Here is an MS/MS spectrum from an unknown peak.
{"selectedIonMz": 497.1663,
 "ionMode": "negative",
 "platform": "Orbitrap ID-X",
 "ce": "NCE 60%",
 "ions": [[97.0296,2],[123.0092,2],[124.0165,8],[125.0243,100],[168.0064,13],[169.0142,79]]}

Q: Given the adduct [M-H]-, what is the neutral mass? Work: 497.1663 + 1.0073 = 498.1736 Da.
Formula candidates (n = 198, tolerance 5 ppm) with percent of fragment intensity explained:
C18H35N4O6PS2 0.0 ppm, 100%
C23H30O12 -0.3 ppm, 99%
C18H27N8O7P -0.9 ppm, 100%
Fragment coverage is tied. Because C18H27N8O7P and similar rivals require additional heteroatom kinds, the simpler C23H30O12 is chosen (-0.3 ppm; RDBE 9).
Candidate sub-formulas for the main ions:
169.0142 C7H5O5-, loss of C16H24O7; gallate
168.0064 C7H4O5-, loss of C16H25O7
125.0243 C6H5O3-, loss of C17H24O9
124.0165 C6H4O3-, loss of C17H25O9
Substructures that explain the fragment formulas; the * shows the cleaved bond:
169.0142 *Oc1cc(C(=O)O)cc(O)c1O
168.0064 *Oc1cc(C(=O)O)cc(O)c1O
125.0243 *Oc1cc(*)cc(O)c1O
124.0165 *Oc1cc(*)cc(O)c1O
Identity: cypellocarpin A, C23H30O12, structure CC(C)(O)C1CC=C(C(=O)OCC2OC(Oc3cc(C(=O)O)cc(O)c3O)C(O)C(O)C2O)CC1.
Biosynthetic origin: Shikimates and Phenylpropanoids > Phenolic acids (C6-C1) > Gallotannins
Reference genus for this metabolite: Eucalyptus
